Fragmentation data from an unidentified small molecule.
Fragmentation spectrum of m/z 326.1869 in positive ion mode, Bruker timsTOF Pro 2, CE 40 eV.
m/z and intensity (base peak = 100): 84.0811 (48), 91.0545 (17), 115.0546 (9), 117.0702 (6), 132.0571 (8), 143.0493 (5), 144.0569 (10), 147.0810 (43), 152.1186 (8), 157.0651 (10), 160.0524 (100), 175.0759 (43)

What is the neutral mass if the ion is [M+H]+? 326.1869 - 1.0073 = 325.1796 Da.
Neutral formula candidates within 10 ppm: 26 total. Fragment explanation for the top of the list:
C16H24FN3O3 -1.7 ppm, 95%
C19H23N3O2 +1.8 ppm, 97%
C9H21F2N9O2 +3.1 ppm, 89%
C16H27N3O2S -8.5 ppm, 92%
Scoring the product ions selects C19H23N3O2 (mass error +1.8 ppm, RDBE 10).
Explaining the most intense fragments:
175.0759 C11H11O2+, loss of C8H13N3
160.0524 C8H6N3O+, loss of C11H18O
157.0651 C11H9O+, loss of C8H15N3O
152.1186 C8H14N3+, loss of C11H10O2
147.0810 C10H11O+, loss of C9H13N3O
144.0569 C8H6N3+, loss of C11H18O2
115.0546 C9H7+, loss of C10H17N3O2
91.0545 C7H7+, loss of C12H17N3O2; benzyl/tropylium
84.0811 C5H10N+, loss of C14H14N2O2; tetrahydropyridinium (piperidine type)
Pieces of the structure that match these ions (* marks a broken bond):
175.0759 *C(=O)C1CC1c1ccccc1OC
152.1186 *N1CCCC(n2cccn2)C1
147.0810 *C1CC1c1ccccc1OC
115.0546 *c1ccccc1C1CC1*
The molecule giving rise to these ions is COc1ccccc1C1CC1C(=O)N1CCCC(n2cccn2)C1 (C19H23N3O2).
